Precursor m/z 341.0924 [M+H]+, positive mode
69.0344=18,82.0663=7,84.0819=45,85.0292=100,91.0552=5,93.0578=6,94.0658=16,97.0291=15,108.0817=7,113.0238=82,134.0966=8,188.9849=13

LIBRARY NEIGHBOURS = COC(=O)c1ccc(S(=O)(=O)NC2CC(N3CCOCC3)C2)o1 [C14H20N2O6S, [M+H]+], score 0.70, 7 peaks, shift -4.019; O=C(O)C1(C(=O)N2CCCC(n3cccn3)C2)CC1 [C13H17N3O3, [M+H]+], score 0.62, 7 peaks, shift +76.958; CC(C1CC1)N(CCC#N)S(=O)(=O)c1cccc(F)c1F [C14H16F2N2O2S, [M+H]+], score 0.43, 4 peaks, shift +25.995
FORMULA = C13H16N4O5S
FRAGMENTS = 113.0238 C5H5O3+; 97.0291 C5H5O2+; 85.0292 C4H5O2+; 84.0819 C5H10N+; 69.0344 C4H5O+
SMILES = Cc1cc(S(=O)(=O)N2CCCC(n3ccnn3)C2)oc1C(=O)O
INSTRUMENT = Bruker timsTOF Pro 2
COLLISION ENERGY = 60 eV
CCS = 169.1
